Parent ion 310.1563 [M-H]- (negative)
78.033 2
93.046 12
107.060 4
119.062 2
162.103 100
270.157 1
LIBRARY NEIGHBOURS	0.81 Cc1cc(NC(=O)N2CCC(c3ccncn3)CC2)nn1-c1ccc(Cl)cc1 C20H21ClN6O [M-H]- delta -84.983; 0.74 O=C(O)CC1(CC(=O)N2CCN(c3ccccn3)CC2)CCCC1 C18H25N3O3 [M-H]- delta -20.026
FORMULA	C18H21N3O2
FRAGMENTS	162.103 C9H12N3-, 107.060 C6H7N2-, 93.046 C5H5N2-
RDBE	10
SMILES	O=C(CCc1ccc(O)cc1)N1CCN(c2ccncc2)CC1
INSTRUMENT	Bruker timsTOF Pro 2
COLLISION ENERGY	40 eV
CCS	173.6
